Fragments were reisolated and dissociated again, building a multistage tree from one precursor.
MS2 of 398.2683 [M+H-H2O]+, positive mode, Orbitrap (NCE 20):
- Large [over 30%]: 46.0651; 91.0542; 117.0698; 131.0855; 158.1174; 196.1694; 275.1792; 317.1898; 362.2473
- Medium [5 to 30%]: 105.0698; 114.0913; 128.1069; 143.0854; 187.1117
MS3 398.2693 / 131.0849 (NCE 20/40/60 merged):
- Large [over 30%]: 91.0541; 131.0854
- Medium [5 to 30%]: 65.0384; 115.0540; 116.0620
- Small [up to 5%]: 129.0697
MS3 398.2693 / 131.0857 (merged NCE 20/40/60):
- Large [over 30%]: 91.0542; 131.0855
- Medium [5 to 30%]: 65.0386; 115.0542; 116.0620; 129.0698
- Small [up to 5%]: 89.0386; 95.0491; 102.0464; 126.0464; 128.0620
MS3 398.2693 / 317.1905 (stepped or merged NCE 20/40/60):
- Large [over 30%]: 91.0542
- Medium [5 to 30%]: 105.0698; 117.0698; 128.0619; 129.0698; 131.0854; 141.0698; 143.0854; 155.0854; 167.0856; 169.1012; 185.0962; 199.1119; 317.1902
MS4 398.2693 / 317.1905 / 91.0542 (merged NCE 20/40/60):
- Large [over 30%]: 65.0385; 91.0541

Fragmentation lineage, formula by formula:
C25H36NO3+, minus C15H25NO3 gives C10H11+
C25H36NO3+, minus C15H25NO3 gives C10H11+
C25H36NO3+, minus C2H11NO2 gives C23H25O+, minus C16H18O gives C7H7+
Proposed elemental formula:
C25H37NO4
Can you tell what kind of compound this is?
Eicosanoids
Molecular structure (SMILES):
CCNC(=O)CCCC=CCC1C(O)CC(O)C1C=CC(O)CCc1ccccc1
Identify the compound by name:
Bimatoprost
